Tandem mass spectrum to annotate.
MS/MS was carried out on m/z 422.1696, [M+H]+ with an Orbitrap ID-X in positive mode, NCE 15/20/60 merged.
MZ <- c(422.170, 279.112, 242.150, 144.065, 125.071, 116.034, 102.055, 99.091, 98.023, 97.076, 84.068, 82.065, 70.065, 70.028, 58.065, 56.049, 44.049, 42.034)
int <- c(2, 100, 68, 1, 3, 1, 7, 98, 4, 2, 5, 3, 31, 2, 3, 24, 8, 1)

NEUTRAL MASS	421.1629
PRECURSOR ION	C18H25ClN7O3+
FORMULA	C18H24ClN7O3
GROUPS	ester, tertiary amine, urea, benzene ring, piperazine, aryl chloride
SMILES	O(CC)C(=O)CCNC(=O)N1CCN(Cc2nnnn2-c2ccc(Cl)cc2)CC1
